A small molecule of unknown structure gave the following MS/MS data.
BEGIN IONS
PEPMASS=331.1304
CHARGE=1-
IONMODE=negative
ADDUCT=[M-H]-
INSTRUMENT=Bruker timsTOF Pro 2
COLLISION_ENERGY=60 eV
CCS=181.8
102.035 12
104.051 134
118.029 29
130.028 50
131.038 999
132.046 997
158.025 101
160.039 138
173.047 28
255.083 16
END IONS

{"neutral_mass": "332.1372", "precursor_ion": "C17H19N2O5-", "fragments": "160.039 C9H6NO2-; 158.025 C9H4NO2-; 132.046 C8H6NO-; 131.038 C8H5NO-; 130.028 C8H4NO-; 104.051 C7H6N-", "formula": "C17H20N2O5", "rdbe": "9", "groups": "amide, alcohol, pyridine, furan", "smiles": "c1(=O)[nH]c(-c2ccco2)ccc1C(=O)NCC1(CCO)CCOC1", "name": "6-(furan-2-yl)-N-{[3-(2-hydroxyethyl)oxolan-3-yl]methyl}-2-oxo-1,2-dihydropyridine-3-carboxamide"}
